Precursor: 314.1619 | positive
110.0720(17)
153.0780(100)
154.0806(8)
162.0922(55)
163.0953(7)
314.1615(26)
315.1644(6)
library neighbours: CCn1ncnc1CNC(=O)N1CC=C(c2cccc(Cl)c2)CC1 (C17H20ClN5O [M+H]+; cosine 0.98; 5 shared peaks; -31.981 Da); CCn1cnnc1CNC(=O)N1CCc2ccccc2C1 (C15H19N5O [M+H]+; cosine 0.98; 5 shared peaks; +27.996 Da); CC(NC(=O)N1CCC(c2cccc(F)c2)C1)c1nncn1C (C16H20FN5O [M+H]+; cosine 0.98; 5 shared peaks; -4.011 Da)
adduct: [M+H-CH3OH]+
formula: C17H23N5O3
precursor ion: C16H20N5O2+
fragments: 162.0922 C10H12NO+; 153.0780 C6H9N4O+; 110.0720 C5H8N3+
smiles: COc1cc(OC)cc(N2CCC(N(C)Cc3cn(C)nn3)C2=O)c1
instrument: Bruker timsTOF Pro 2
collision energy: 20 eV
ccs: 174.9
